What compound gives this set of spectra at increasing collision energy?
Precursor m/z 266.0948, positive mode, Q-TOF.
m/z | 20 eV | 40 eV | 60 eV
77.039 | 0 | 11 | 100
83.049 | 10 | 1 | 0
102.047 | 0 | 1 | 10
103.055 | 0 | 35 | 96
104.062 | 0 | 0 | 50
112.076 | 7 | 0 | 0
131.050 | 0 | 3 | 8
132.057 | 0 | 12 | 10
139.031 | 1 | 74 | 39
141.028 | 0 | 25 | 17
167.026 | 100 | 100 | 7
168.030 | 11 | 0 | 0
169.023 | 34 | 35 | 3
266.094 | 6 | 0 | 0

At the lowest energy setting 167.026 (C9H8ClO+) is the base peak; at the highest, 77.039 (C6H5+) is.
{"adduct": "[M+H]+", "fragments": "167.026 C9H8ClO+, 139.031 C8H8Cl+, 104.062 C8H8+, 103.055 C8H7+, 77.039 C6H5+", "formula": "C14H16ClNO2", "smiles": "O=C(NCc1cc(Cl)cc2c1OCC2)C1CCC1"}
